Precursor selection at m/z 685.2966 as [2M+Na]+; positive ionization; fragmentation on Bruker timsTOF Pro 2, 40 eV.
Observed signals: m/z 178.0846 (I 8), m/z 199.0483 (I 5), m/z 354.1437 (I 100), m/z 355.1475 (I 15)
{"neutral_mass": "331.1532", "precursor_ion": "C34H42N6NaO8+", "fragments": "178.0846 C8H13NNaO2+", "formula": "C17H21N3O4", "rdbe": "9", "groups": "carboxylic acid, amide, benzene ring, pyrazole", "smiles": "Cn1nc(C(=O)N(CCC(=O)O)CC2CCCO2)c2ccccc21", "name": "3-[1-(1-methyl-1H-indazol-3-yl)-N-[(oxolan-2-yl)methyl]formamido]propanoic acid"}
